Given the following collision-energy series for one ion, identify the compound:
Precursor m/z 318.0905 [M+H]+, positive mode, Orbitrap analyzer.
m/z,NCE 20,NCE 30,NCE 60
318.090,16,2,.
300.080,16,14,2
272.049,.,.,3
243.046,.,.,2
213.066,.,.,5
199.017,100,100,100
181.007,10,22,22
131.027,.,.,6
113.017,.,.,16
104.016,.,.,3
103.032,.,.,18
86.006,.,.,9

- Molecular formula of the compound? C15H15N3O3S
- Putative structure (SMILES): CCOc1ccc(NC(=O)c2cnc3n(c2=O)CCS3)cc1
